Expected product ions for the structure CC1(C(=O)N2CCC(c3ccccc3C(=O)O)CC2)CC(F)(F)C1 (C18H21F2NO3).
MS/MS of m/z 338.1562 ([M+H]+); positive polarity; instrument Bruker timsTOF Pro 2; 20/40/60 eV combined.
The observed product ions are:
# MAJOR (> 30 %)
77.0204, 105.0515, 143.0859, 338.1571
# MODERATE (5–30 %)
85.0456, 117.0703, 128.0624, 188.1074
Collision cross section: 177.6
